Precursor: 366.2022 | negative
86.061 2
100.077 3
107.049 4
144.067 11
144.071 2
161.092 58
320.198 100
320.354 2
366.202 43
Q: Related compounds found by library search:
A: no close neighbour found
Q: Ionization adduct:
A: [M+HCOO]-
Q: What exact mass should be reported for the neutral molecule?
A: 321.2052
Q: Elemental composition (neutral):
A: C17H27N3O3
Q: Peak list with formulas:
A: 320.198 C17H26N3O3-, 161.092 C6H13N2O3-, 144.067 C6H10NO3-
Q: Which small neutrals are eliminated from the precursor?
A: CH2O2 (formic acid from the adduct) to 320.198
Q: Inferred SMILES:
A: COCCC(CO)NC(=O)NCC1CCN(C)c2ccccc21
Q: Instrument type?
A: Bruker timsTOF Pro 2
Q: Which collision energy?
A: 20/40/60 eV combined
Q: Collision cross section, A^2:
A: 194.5
